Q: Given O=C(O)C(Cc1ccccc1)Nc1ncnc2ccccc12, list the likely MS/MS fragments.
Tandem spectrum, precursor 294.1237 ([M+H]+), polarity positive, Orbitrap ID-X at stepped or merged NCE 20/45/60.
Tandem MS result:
294.124  100 C17H16N3O2+, 248.118  98 C16H14N3+, 221.107  87, 194.096  26, 130.052  16 C8H6N2+, 103.054  14 C8H7+, 231.091  12 C16H11N2+, 146.071  9 C8H8N3+, 120.080  8 C8H10N+, 117.057  7 C8H7N+, 129.044  5 C8H5N2+, 167.085  5, 204.080  4, 131.060  4 C8H7N2+, 193.088  4, 219.091  3
